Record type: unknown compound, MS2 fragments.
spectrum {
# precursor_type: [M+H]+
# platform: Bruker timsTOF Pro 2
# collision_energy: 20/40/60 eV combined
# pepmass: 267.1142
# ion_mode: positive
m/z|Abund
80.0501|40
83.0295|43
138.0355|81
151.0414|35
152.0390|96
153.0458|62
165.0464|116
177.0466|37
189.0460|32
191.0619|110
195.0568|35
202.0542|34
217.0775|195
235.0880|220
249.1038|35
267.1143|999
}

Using [M+H]+, the arithmetic 267.1142 - 1.0073 gives 266.1069 Da for M.
My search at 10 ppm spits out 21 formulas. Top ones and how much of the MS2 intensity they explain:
C13H15FN2O3 +1.0 ppm, 63%
C14H19O3P -1.0 ppm, 53%
C8H16ClFN6O +4.2 ppm, 24%
C7H16FN6O2P +4.8 ppm, 44%
Checked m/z 138.0355 again - fits C7H5FNO+ under C13H15FN2O3, nothing fits under C14H19O3P.
On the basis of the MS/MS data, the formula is C13H15FN2O3 (+1.0 ppm; 7 rings and double bonds).
Main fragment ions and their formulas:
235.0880 C12H12FN2O2+, loss of methanol (CH4O)
217.0775 C12H10FN2O+, loss of CH6O2
191.0619 C10H8FN2O+, loss of C3H8O2
165.0464 C8H6FN2O+, loss of C5H10O2
152.0390 C7H5FN2O+, loss of C6H11O2
Cleaved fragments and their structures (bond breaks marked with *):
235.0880 *CC1CC(O)CN1c1nc2c(F)cccc2o1
217.0775 *CC1CC(*)CN1c1nc2c(F)cccc2o1
165.0464 *CN(*)c1nc2c(F)cccc2o1
152.0390 *N(*)c1nc2c(F)cccc2o1
Final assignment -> (3R,5S)-1-(4-fluoro-1,3-benzoxazol-2-yl)-5-(methoxymethyl)pyrrolidin-3-ol, C13H15FN2O3, COCC1CC(O)CN1c1nc2c(F)cccc2o1
